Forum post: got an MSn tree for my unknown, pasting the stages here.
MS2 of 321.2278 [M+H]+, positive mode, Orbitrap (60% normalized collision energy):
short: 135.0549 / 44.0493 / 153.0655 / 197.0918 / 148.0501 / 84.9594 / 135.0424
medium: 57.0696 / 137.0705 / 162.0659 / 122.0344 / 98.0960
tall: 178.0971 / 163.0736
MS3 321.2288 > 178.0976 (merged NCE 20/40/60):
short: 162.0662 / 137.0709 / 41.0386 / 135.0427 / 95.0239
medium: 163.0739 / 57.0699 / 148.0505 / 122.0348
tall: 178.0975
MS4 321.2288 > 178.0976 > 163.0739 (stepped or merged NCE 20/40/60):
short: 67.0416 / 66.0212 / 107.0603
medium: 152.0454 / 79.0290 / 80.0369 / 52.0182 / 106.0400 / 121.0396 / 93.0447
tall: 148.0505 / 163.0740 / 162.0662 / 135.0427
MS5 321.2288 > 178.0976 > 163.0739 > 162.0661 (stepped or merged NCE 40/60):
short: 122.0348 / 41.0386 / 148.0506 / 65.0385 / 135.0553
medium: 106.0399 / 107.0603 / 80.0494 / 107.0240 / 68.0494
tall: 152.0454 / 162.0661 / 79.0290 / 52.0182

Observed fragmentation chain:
C17H29N4O2+ -(C8H17NO)-> C9H12N3O+ -(CH3)-> C8H9N3O+ -(H)-> C8H8N3O+
1. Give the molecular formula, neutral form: C17H28N4O2
2. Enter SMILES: n1cc(NC(=O)N2CCCC(COCC)C2)cnc1C(C)(C)C
